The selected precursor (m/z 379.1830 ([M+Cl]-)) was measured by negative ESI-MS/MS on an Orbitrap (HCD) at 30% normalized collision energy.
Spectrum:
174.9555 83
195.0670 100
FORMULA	C17H32N2O3S
RDBE	3
SMILES	CC1CCCCC1CCNC(=O)NC1CCCC(S(C)(=O)=O)C1
